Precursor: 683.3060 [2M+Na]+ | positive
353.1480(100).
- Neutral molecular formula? C18H22N2O4
- Assign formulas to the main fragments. 353.1480 C18H22N2NaO4+
- Which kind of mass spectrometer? Bruker timsTOF Pro 2
- Energy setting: 40 eV
- Collision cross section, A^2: 256.2
